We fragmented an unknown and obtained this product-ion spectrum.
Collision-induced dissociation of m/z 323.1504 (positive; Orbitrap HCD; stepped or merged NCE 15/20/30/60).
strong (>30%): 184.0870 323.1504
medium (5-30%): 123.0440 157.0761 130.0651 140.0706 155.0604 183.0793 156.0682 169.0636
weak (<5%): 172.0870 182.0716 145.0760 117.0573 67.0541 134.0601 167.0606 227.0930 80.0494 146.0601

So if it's [M+H]+, the molecule itself is 323.1504 - 1.0073 = 322.1431 Da.
Exam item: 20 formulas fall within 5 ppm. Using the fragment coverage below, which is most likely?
C9H20FN8O2P +0.1 ppm, 89%
C18H18N4O2 +0.5 ppm, 100%
C11H18N10S -1.7 ppm, 81%
C15H19FN4O3 -3.1 ppm, 97%
C13H19ClN8 +3.1 ppm, 80%
Best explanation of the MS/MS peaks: C18H18N4O2 (+0.5 ppm, RDBE 12).
MS2 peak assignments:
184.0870 C11H10N3+, loss of C7H9NO2
182.0716 C11H8N3+, loss of C7H11NO2
172.0870 C10H10N3+, loss of C8H9NO2
157.0761 C10H9N2+, loss of C8H10N2O2
156.0682 C10H8N2+, loss of C8H11N2O2
155.0604 C10H7N2+, loss of C8H12N2O2
140.0706 C7H10NO2+, loss of C11H9N3
130.0651 C9H8N+, loss of C9H11N3O2
123.0440 C7H7O2+, loss of C11H12N4
The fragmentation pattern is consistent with Cc1cc(C(=O)N2CCc3[nH]cnc3C2c2cccnc2)oc1C, formula C18H18N4O2.
Spatial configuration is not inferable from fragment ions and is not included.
